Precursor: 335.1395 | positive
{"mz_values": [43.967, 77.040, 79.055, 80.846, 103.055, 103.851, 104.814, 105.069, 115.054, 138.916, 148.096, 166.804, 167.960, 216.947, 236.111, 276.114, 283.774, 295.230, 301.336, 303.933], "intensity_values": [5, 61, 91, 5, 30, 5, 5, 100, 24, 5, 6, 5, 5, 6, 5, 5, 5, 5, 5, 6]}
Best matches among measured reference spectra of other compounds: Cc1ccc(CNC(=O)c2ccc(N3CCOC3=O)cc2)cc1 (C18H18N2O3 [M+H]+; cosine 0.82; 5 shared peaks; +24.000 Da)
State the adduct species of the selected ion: [M+H]+
Possible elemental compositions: C20H18N2O3 (+1.4 ppm), C19H23ClO3 (-4.0 ppm), C18H17F3N2O (+8.8 ppm); 63 CHNOPSFCl formulas within 10 ppm
Give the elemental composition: C20H18N2O3
Label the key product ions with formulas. 105.069 C8H9+, 79.055 C6H7+, 77.040 C6H5+
Neutral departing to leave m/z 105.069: C12H10N2O3
Translate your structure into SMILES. N#Cc1ccc(C2C(C(=O)O)CC(=O)N2CCc2ccccc2)cc1
Which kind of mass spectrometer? Bruker timsTOF Pro 2
Energy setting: 60 eV
CCS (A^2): 204.6
